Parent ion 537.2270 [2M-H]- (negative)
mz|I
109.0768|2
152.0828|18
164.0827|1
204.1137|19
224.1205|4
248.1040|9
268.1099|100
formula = C12H16FN3O3
groups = carboxylic acid, amide, pyrrolidine, pyrazole
name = 3-fluoro-1-(1-propyl-1H-pyrazole-4-carbonyl)pyrrolidine-3-carboxylic acid
smiles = CCCn1cc(C(=O)N2CCC(F)(C(=O)O)C2)cn1
instrument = Bruker timsTOF Pro 2
collision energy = 20/40/60 eV combined
ccs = 218.7
